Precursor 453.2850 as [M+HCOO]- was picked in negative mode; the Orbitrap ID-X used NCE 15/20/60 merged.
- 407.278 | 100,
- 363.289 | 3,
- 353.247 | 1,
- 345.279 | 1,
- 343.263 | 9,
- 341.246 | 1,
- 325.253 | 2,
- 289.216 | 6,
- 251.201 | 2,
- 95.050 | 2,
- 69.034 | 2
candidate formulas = C24H40O5 (-1.9 ppm), C17H40N6O3S (-3.6 ppm), C15H34F2N10O (-4.2 ppm), C28H40S (+4.2 ppm); 15 CHNOPSFCl formulas within 5 ppm
formula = C24H40O5
class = Bile acids, alcohols and derivatives
np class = Terpenoids / Steroids
smiles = CC(CCC(=O)O)C1CCC2C3C(O)CC4CC(O)CCC4(C)C3CC(O)C12C
